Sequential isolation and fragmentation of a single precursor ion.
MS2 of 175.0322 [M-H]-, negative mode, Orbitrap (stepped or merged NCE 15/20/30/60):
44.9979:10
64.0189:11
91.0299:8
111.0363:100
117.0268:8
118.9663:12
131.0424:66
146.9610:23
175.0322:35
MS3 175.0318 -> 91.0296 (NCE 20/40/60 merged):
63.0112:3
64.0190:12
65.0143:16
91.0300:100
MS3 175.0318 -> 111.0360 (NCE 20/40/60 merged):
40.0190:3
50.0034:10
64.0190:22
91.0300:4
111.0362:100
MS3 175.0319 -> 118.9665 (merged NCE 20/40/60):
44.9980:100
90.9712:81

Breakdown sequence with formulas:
C6H5F2N2O2- -(CH2F2O2)-> C5H3N2-
C6H5F2N2O2- -(CHFO2)-> C5H4FN2-
{"formula": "C6H6F2N2O2", "smiles": "O=C(O)Cn1ccc(C(F)F)n1"}
